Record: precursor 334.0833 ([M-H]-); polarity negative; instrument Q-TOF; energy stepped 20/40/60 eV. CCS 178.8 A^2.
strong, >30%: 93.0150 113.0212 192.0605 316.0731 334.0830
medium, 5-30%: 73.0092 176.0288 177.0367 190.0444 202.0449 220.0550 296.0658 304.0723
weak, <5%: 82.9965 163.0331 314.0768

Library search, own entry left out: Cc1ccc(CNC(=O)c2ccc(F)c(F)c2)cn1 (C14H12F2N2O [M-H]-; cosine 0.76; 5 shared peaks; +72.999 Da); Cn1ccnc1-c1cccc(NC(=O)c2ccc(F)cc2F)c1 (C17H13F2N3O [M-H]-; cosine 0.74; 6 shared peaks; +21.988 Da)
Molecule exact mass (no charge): 335.0904
Which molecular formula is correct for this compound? C16H15F2N3OS
Exercise: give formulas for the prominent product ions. 192.0605 C9H10N3S-; 113.0212 C6H3F2-; 93.0150 C6H2F-
Which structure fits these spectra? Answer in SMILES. OCCn1nc(-c2cccs2)cc1NCc1cc(F)ccc1F
